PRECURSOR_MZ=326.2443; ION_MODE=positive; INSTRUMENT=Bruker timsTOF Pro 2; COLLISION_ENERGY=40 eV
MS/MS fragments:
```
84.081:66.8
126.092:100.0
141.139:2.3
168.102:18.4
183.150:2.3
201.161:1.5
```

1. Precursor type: [M+H]+
2. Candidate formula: C17H31N3O3
3. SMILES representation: CC(=O)N1CCCCC1CC(=O)N1CCN(CC(C)(C)O)CC1
